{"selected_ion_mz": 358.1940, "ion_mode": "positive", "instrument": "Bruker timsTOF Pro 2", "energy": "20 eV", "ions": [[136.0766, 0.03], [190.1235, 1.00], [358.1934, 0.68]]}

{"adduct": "[M+H]+", "candidate_formulas": "C11H27N5O8 (+2.1 ppm), C12H26ClF2N7O (+3.3 ppm), C20H24FN3O2 (+4.1 ppm), C10H28N7O5P (-6.2 ppm); 46 CHNOPSFCl formulas within 10 ppm", "formula": "C20H24FN3O2", "smiles": "COc1ccccc1N1CCC(NC(C(N)=O)c2ccc(F)cc2)CC1"}
